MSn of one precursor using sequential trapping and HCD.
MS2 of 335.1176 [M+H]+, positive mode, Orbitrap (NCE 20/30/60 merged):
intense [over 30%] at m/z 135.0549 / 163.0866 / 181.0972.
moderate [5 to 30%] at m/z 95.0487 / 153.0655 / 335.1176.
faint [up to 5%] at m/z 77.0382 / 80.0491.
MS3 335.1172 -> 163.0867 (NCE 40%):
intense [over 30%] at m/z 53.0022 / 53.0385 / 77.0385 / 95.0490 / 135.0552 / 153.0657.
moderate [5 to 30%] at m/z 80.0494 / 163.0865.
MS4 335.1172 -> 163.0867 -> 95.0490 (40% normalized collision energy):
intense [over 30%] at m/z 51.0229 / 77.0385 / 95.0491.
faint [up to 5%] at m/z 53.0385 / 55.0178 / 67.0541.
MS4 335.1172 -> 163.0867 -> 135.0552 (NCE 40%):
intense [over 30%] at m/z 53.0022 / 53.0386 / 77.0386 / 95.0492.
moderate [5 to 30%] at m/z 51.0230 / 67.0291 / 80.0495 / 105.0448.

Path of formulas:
C15H19N4O3S+ -(C6H8N2O2S)-> C9H11N2O+ -(C2H4)-> C7H7N2O+
So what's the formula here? C15H18N4O3S
Elucidated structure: n1ccc(NC(=O)c2cc(C3CC3)n(CC)n2)cc1S(C)(=O)=O
